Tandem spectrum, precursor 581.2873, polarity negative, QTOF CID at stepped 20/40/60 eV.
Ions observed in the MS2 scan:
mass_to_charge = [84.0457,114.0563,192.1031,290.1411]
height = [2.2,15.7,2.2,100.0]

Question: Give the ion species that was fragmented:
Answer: [2M-H]-
Question: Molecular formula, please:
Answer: C16H21NO4
Question: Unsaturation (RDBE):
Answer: 7
Question: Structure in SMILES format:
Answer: Cc1cccc(CC(CNC(=O)C2CCOC2)C(=O)O)c1
